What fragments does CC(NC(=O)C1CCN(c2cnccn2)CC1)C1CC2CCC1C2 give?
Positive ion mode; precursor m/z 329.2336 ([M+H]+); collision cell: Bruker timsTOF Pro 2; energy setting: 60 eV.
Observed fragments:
{[77.039,7.2] [79.030,14.0] [79.055,20.8] [81.045,17.2] [81.070,60.1] [82.066,19.9] [107.061,12.3] [108.056,100.0] [134.072,49.5] [145.077,8.3] [162.103,49.2] [172.087,12.1]}
